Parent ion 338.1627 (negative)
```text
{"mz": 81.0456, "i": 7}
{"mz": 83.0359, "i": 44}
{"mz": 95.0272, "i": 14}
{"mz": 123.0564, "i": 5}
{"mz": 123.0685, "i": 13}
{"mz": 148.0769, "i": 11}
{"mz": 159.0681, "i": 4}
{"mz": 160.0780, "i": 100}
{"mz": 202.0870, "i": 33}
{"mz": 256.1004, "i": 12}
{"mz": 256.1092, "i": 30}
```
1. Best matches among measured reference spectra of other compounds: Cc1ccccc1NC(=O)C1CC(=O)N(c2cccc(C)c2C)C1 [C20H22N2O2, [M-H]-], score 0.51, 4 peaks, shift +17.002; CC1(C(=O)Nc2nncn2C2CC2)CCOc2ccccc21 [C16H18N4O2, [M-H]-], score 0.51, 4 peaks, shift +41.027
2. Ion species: [M-H]-
3. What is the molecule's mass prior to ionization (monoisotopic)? 339.1695
4. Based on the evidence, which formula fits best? C18H21N5O2
5. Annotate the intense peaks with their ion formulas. 202.0870 C12H12NO2-, 160.0780 C10H10NO-, 159.0681 C8H7N4-, 148.0769 C9H10NO-, 123.0685 C5H7N4-, 123.0564 C6H7N2O-, 83.0359 C2H3N4-
6. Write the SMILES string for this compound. O=C(Nc1nncn1C1CC1)C1CCC(=O)N(Cc2ccccc2)C1
7. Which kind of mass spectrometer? Bruker timsTOF Pro 2
8. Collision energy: 60 eV
9. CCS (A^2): 202.7
